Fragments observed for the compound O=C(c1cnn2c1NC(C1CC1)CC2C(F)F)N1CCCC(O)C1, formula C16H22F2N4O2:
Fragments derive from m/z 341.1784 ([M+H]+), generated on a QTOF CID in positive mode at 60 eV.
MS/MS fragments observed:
{77.039, 28} [C6H5+]; {79.054, 22} [C6H7+]; {84.081, 33} [C5H10N+]; {91.055, 26} [C7H7+]; {95.028, 10} [C6H4F+]; {102.092, 22} [C5H12NO+]; {106.066, 25} [C7H8N+]; {107.061, 12}; {109.045, 48} [C7H6F+]; {110.036, 24}; {111.061, 26}; {117.045, 9} [C7H5N2+]; {119.025, 8}; {120.056, 42} [C6H6N3+]; {122.035, 11} [C5H4N3O+]; {134.060, 20}; {134.072, 14}; {162.067, 100}; {198.048, 24} [C8H6F2N3O+]; {240.095, 10} [C11H12F2N3O+]
